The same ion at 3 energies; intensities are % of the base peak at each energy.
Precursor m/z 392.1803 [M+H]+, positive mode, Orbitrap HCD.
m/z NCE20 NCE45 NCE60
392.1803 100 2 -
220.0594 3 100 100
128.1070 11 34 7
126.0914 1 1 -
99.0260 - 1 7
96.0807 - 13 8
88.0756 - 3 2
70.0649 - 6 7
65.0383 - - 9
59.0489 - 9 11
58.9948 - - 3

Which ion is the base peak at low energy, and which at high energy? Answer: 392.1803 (C20H27FN3O2S+) and 220.0594 (C12H11FNS+), respectively.
{"formula": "C20H26FN3O2S", "smiles": "COCCN1CCC(NC(=O)C(C)(C)c2csc(-c3ccccc3F)n2)C1"}
